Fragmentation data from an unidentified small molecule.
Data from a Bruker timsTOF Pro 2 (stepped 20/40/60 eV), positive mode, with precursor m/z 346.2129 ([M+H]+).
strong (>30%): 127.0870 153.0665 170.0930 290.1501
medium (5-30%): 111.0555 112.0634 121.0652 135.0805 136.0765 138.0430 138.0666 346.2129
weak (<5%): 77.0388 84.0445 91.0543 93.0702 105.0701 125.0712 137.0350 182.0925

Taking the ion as [M+H]+, the neutral mass is 346.2129 - 1.0073 = 345.2056 Da.
Even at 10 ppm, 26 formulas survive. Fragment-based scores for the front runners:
C12H27N9OS -0.9 ppm, 93%
C19H27N3O3 +1.1 ppm, 100%
C16H28FN3O4 -2.2 ppm, 86%
C13H28N7O2P +4.1 ppm, 100%
C12H24FN9O2 +5.6 ppm, 100%
Tied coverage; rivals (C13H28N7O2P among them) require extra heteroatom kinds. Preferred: C19H27N3O3, +1.1 ppm, RDBE 8.
Fragment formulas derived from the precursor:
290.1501 C15H20N3O3+, loss of butene (C4H8)
170.0930 C7H12N3O2+, loss of C12H16O
153.0665 C7H9N2O2+, loss of C12H19NO
138.0430 C6H6N2O2+, loss of C13H22NO
127.0870 C6H11N2O+, loss of C13H17NO2
121.0652 C8H9O+, loss of C11H19N3O2
112.0634 C5H8N2O+, loss of C14H20NO2
Suggested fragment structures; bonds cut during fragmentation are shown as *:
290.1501 *Oc1cc(C)ccc1CNC(=O)c1c(C)nn(C)c1OC
170.0930 *NC(=O)c1c(C)nn(C)c1OC
153.0665 *C(=O)c1c(C)nn(C)c1OC
127.0870 *c1c(C)nn(C)c1OC
Here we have N-{[2-(tert-butoxy)-4-methylphenyl]methyl}-5-methoxy-1,3-dimethyl-1H-pyrazole-4-carboxamide, C19H27N3O3, whose SMILES is COc1c(C(=O)NCc2ccc(C)cc2OC(C)(C)C)c(C)nn1C.
